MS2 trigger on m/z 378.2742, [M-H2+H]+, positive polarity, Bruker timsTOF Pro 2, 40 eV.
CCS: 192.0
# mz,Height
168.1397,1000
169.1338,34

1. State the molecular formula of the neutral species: C21H37N3O3
2. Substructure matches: amide, tertiary amine, piperidine
3. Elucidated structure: C1CC2(CCO1)CCN(CC(=O)N1CCC(C(=O)N(C)C(C)C)CC1)CC2
